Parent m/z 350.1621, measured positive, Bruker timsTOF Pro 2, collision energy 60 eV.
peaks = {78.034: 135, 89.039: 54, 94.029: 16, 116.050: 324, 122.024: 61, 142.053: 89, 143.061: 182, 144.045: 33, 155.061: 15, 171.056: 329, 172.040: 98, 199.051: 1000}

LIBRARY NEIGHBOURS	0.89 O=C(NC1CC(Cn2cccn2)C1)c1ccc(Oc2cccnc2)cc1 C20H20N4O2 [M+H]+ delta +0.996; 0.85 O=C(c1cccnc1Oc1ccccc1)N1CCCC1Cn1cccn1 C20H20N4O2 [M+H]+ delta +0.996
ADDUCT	[M+H]+
FORMULA	C19H19N5O2
FRAGMENTS	199.051 C11H7N2O2+, 171.056 C10H7N2O+, 116.050 C8H6N+
SMILES	O=C(c1cccnc1Oc1cccnc1)N1CCCC(n2cccn2)C1
